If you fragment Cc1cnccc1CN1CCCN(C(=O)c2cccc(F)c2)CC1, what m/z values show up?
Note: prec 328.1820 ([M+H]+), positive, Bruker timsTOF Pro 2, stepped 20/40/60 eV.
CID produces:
94.066 | 45 C6H8N+ / 95.030 | 22 C6H4F+ / 106.066 | 25 C7H8N+ / 123.025 | 52 C7H4FO+ / 180.082 | 11 C10H11FNO+ / 192.082 | 46 C11H11FNO+ / 235.125 | 9 C13H16FN2O+ / 328.183 | 100 C19H23FN3O+
CCS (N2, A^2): 181.6
